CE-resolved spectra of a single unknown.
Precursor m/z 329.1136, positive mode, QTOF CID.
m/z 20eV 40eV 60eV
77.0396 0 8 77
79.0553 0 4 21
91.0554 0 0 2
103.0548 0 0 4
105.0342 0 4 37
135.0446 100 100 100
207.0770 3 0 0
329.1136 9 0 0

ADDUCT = [M+H]+
FRAGMENTS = 135.0446 C8H7O2+, 105.0342 C7H5O+, 79.0553 C6H7+, 77.0396 C6H5+
FORMULA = C17H16N2O5
SMILES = Cc1c(CC(=O)NCc2cccc3c2OCO3)cccc1[N+](=O)[O-]
NAME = N-[(1,3-dioxaindan-4-yl)methyl]-2-(2-methyl-3-nitrophenyl)acetamide
